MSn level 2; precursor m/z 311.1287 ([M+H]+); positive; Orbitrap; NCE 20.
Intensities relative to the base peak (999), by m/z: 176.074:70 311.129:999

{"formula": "C12H18N6O2S", "smiles": "C1CC(CNc2ncnc3[nH]ncc23)CCN1S(C)(=O)=O"}
